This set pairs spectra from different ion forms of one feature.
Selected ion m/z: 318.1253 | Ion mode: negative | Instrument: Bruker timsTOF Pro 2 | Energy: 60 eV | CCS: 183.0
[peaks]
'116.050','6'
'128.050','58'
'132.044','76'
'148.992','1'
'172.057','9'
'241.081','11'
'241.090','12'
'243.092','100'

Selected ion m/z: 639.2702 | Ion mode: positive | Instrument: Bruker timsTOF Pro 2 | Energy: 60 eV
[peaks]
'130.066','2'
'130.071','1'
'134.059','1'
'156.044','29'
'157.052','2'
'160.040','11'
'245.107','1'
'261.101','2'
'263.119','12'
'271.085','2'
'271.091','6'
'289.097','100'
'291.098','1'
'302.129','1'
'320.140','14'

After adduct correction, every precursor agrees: 319.1326 from 318.1253 as [M-H]-; 319.1315 from 639.2702 as [2M+H]+.
formula: C19H17N3O2
fragments: from the [2M+H]+ precursor, 320.140 C19H18N3O2+; 289.097 C18H13N2O2+; 263.119 C17H15N2O+; 160.040 C9H6NO2+; 156.044 C10H6NO+
smiles: C(=O)(NC)c1cccc(NC(=O)c2ccc3ncccc3c2)c1C
